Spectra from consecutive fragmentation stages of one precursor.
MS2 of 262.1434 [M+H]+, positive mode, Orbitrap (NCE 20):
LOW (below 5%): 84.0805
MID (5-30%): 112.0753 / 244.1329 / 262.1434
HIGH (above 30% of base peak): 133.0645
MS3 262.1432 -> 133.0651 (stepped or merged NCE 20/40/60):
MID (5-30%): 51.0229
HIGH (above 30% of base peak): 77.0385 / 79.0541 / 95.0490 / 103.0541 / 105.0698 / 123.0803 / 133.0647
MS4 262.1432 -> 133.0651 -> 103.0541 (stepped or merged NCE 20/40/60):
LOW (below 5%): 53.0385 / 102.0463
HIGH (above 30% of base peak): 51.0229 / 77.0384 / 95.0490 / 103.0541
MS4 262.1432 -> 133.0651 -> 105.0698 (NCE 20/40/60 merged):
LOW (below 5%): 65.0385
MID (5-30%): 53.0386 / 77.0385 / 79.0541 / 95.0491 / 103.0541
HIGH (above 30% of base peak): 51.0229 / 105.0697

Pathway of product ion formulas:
C15H20NO3+ -(C6H11NO2)-> C9H9O+ -(CH2O)-> C8H7+
C15H20NO3+ -(C6H11NO2)-> C9H9O+ -(CO)-> C8H9+
{"formula": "C15H19NO3", "smiles": "Cc1cc(C)cc(C(=O)N2CCCC(C(=O)O)C2)c1", "name": "1-(3,5-dimethylbenzoyl)piperidine-3-carboxylic acid"}
